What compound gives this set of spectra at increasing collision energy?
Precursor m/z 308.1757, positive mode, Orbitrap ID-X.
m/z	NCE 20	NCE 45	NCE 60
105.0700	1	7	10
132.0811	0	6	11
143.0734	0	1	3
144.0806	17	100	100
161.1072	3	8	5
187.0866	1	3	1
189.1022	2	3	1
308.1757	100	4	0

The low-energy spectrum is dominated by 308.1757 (C19H22N3O+), the high-energy spectrum by 144.0806 (C10H10N+).
Q: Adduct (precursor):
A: [M+H]+
Q: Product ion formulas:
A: 144.0806 C10H10N+; 132.0811 C9H10N+
Q: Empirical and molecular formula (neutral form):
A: C19H21N3O
Q: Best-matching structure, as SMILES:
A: CC(NC(=O)N1CCC2Cc3ncccc3C21)c1ccccc1
